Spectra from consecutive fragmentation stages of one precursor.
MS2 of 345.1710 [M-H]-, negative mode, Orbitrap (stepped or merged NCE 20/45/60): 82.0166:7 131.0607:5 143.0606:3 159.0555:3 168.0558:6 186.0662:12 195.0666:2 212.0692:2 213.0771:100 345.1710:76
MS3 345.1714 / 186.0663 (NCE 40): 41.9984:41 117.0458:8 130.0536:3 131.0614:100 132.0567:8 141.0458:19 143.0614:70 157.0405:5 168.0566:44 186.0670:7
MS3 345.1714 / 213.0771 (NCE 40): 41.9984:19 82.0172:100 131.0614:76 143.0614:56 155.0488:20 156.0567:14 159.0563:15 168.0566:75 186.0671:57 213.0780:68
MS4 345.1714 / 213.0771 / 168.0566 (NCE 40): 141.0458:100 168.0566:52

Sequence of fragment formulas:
C21H21N4O-, minus C11H13N gives C10H8N3O-
C21H21N4O-, minus C10H12 gives C11H9N4O-, minus CH3NO gives C10H6N3-
{"formula": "C21H22N4O", "smiles": "CC(CCc1ccccc1)N1CC(O)=C(c2nc3ccccc3[nH]2)C1=N"}
